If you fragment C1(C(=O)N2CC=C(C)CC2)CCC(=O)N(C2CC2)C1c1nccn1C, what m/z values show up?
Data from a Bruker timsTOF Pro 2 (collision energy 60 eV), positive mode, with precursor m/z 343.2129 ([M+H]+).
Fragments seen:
Peak m/z: 82.0663; 83.0616; 95.0615; 121.0771; 133.0768; 135.0923; 149.0717; 161.0718
Relative intensity: 28; 12; 25; 31; 100; 21; 10; 24
annotation: C5H8N+; C4H7N2+; C5H7N2+; C7H9N2+; C8H9N2+; C8H11N2+; C8H9N2O+; C9H9N2O+
